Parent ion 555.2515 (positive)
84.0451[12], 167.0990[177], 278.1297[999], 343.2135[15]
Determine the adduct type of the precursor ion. [2M+H]+
What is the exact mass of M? 277.1227
State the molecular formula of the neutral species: C14H16FN3O2
Which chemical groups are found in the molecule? amide, lactam, secondary amine, benzene ring, aryl fluoride
Structure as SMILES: O=C1CCC(C(=O)Nc2ccc3c(c2F)CCNC3)N1
Instrument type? Bruker timsTOF Pro 2
Collision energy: 40 eV
CCS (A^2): 224.8
